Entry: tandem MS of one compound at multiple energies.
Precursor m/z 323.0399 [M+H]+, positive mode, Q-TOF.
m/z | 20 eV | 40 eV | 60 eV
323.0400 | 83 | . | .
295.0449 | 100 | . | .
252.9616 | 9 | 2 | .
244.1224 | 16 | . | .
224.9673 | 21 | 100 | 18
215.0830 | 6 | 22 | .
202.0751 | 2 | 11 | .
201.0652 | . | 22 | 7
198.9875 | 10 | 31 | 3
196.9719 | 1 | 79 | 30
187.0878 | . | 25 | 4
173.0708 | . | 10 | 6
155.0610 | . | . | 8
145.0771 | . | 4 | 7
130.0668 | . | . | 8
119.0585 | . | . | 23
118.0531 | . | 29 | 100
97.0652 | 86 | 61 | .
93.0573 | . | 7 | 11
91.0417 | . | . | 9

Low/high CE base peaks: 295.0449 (C13H16BrN2O+) / 118.0531 (C7H6N2+).
Fragments: 295.0449 C13H16BrN2O+; 244.1224 C14H16N2O2+; 224.9673 C8H6BrN2O+; 215.0830 C12H11N2O2+; 202.0751 C11H10N2O2+; 201.0652 C11H9N2O2+; 198.9875 C7H8BrN2+; 196.9719 C7H6BrN2+
Formula: C14H15BrN2O2
Smiles: O=C(C1CC1CC)N1CC(=O)Nc2cc(Br)ccc21
